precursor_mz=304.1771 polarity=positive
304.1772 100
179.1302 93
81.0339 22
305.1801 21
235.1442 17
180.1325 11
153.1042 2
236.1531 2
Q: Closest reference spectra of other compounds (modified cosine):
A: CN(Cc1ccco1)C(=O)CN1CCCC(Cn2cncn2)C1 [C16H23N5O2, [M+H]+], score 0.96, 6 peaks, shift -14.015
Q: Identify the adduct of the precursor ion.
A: [M+H]+
Q: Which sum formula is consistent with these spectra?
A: C15H21N5O2
Q: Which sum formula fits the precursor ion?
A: C15H22N5O2+
Q: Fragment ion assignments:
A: 235.1442 C13H19N2O2+, 179.1302 C9H15N4+, 81.0339 C5H5O+
Q: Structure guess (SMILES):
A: C(C(=O)NCc1ccco1)N1CCCC(Cn2cncn2)C1
Q: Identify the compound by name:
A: N-[(furan-2-yl)methyl]-2-{3-[(1H-1,2,4-triazol-1-yl)methyl]piperidin-1-yl}acetamide
Q: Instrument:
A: Bruker timsTOF Pro 2
Q: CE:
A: 20 eV
Q: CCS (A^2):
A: 173.1
